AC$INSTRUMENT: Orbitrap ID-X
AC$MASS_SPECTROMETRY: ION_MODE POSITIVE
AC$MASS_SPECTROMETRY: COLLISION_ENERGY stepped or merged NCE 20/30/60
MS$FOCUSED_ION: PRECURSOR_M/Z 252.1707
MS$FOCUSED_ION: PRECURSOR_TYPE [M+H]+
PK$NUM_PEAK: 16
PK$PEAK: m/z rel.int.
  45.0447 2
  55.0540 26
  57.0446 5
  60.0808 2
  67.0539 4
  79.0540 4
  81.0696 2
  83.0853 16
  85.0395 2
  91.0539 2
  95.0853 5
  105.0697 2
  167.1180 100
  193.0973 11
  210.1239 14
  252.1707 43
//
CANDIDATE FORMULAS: C13H21N3O2 (+0.2 ppm), C8H22ClN7 (+3.6 ppm), C10H22FN3O3 (-4.4 ppm)
FORMULA: C13H21N3O2
FRAGMENTS: 210.1239 C10H16N3O2+; 193.0973 C10H13N2O2+; 167.1180 C9H15N2O+; 83.0853 C6H11+; 55.0540 C4H7+
NEUTRAL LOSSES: C3H6 (propene) to 210.1239
SMILES: n1oc(C2(C)CCCC2)cc1NC(=O)NC(C)C
